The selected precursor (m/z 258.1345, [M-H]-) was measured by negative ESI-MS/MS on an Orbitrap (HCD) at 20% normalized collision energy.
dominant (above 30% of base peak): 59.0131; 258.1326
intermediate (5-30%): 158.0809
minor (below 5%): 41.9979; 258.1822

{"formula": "C12H21NO5", "precursor_ion": "C12H20NO5-", "smiles": "CC(C)(C)OC(=O)N1CCC(O)(CC(=O)O)CC1"}
